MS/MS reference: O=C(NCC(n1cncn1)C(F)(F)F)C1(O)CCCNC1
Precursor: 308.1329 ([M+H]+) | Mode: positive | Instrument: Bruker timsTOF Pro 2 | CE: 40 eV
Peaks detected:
ProductMz: 70.041,71.050,82.066,84.082,100.077,110.061,112.038,140.032,164.044,166.048,181.071,191.054,192.063,207.050,221.091,279.107
Relative: 4,2,13,3,51,100,15,2,19,4,21,8,3,18,4,2
Ion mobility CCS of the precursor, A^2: 165.8
